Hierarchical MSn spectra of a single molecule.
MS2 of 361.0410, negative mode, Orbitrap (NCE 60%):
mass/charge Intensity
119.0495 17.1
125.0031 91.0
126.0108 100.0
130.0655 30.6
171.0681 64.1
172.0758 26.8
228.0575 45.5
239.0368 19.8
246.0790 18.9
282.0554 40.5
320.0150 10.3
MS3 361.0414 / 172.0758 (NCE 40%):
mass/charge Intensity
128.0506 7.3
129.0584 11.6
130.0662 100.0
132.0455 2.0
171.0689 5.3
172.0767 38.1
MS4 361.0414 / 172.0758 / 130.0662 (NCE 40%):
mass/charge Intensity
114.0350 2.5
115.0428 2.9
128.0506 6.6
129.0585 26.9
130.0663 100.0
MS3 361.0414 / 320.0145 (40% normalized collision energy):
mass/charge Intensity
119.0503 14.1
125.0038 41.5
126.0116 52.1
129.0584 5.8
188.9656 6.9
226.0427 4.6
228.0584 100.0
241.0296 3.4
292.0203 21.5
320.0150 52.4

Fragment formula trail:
C17H14ClN2O3S-, minus C6H4ClNO2S gives C11H10NO-, minus C2H2O gives C9H8N-
C17H14ClN2O3S-, minus C2H3N gives C15H11ClNO3S-
adduct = [M-H]-
formula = C17H15ClN2O3S
name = N-(4-CHLOROPHENYL)-4-(3,5-DIMETHYL-1,2-OXAZOL-4-YL)BENZENE-1-SULFONAMIDE
smiles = Cc1noc(C)c1-c1ccc(S(=O)(=O)Nc2ccc(Cl)cc2)cc1
